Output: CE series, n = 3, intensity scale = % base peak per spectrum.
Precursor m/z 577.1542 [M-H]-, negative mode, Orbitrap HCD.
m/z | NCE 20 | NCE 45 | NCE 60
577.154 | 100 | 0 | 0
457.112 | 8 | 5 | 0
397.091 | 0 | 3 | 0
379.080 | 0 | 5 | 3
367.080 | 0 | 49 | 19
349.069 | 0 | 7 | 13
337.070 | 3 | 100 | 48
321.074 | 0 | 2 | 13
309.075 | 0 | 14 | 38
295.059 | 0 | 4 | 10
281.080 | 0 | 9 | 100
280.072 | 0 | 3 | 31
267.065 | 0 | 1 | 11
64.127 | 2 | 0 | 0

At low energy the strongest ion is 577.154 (C27H29O14-), but at high energy 281.080 (C17H13O4-) outgrows it.
FRAGMENTS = 367.080 C20H15O7-, 349.069 C20H13O6-, 337.070 C19H13O6-, 321.074 C19H13O5-, 309.075 C18H13O5-, 281.080 C17H13O4-, 280.072 C17H12O4-, 267.065 C16H11O4-
FORMULA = C27H30O14
CLASS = Phenylpropanoids and polyketides > Flavonoids > Flavonoid glycosides
SMILES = O=c1cc(-c2ccccc2)oc2c(C3OC(CO)C(O)C(O)C3O)c(O)c(C3OC(CO)C(O)C(O)C3O)c(O)c12
NAME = chrisin-6,8-C-glycoside
